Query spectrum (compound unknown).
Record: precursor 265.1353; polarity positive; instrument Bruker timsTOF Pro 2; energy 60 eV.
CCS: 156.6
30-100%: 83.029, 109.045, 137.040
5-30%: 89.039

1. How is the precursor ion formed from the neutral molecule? [M+H]+
2. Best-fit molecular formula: C14H17FN2O2
3. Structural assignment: Cc1ccc(F)c(C(=O)N2CCCC(C(N)=O)C2)c1
